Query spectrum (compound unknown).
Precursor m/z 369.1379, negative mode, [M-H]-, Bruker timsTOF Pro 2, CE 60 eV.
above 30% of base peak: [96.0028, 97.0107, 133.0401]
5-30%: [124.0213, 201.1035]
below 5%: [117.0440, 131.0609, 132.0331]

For [M-H]- the neutral molecule weighs 369.1379 + 1.0073 = 370.1452.
Formula: C19H22N4O2S, -3.2 ppm, RDBE 11 (one of 88 candidates at 10 ppm).
Identify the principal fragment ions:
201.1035 C12H13N2O-, loss of C7H8N2OS
133.0401 C7H5N2O-, loss of C12H16N2OS
124.0213 C6H6NS-, loss of C13H15N3O2
96.0028 C5H4S-, loss of C14H17N4O2
For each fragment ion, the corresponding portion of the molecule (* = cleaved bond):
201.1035 *c1ccccc1N1CCC(C(N)=O)CC1
124.0213 *c1scnc1C1CC1
These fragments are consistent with 1-[2-(4-cyclopropyl-1,3-thiazole-5-amido)phenyl]piperidine-4-carboxamide, C19H22N4O2S (NC(=O)C1CCN(c2ccccc2NC(=O)c2scnc2C2CC2)CC1).
Exact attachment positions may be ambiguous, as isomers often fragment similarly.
